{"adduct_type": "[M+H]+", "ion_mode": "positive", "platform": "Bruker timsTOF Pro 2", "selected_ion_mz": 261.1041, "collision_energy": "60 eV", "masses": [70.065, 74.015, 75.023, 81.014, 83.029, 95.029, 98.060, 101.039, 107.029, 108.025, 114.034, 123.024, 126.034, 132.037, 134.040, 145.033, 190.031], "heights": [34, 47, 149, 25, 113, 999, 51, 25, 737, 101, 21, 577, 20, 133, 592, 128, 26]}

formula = C14H13FN2O2
precursor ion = C14H14FN2O2+
fragments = 134.040 C8H5FN+; 95.029 C6H4F+; 75.023 C6H3+
diagnostic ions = 70.065 = pyrrolinium (proline/pyrrolidine immonium)
groups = amide, benzene ring, pyrrolidine, aryl fluoride
smiles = O=C(c1cc(-c2ccc(F)cc2)on1)N1CCCC1
